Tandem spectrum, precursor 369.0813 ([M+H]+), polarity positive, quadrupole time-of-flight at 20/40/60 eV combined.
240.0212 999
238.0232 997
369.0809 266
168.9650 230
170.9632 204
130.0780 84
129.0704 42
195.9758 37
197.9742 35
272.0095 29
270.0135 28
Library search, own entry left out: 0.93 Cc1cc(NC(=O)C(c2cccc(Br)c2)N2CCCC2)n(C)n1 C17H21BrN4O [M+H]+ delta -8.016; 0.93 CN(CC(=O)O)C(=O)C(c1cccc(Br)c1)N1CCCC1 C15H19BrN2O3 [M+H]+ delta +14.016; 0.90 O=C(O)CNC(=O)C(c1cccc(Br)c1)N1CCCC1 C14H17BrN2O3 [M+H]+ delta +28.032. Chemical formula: C16H21BrN2O3. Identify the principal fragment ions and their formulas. 238.0232 C11H13BrN+; 195.9758 C8H7BrN+; 168.9650 C7H6Br+. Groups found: carboxylic acid, amide, tertiary amine, benzene ring, pyrrolidine, aryl bromide. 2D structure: CC(C(=O)O)N(C)C(=O)C(c1cccc(Br)c1)N1CCCC1.
